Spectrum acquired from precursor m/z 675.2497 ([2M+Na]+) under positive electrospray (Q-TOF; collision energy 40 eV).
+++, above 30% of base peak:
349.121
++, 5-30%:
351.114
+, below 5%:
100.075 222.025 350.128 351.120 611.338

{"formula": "C15H22N2O4S", "precursor_ion": "C30H44N4NaO8S2+", "smiles": "COc1ccccc1S(=O)(=O)N1CC(C)(N2CCOCC2)C1"}
